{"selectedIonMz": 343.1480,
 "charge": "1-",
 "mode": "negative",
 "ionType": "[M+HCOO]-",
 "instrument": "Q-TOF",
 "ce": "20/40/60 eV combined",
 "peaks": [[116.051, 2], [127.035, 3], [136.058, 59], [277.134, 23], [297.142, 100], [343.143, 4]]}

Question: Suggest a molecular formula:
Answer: C15H20F2N2O2
Question: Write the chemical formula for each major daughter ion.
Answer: 297.142 C15H19F2N2O2-, 277.134 C15H18FN2O2-, 127.035 C7H5F2-
Question: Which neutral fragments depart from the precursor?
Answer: CH2O2 (formic acid from the adduct) to 297.142
Question: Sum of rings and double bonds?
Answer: 6
Question: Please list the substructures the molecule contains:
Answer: urea, benzene ring
Question: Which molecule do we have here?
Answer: 1-{[4-(difluoromethyl)phenyl]methyl}-3-(2,2-dimethyloxolan-3-yl)urea
Question: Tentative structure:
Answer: C(F)(F)c1ccc(CNC(=O)NC2CCOC2(C)C)cc1
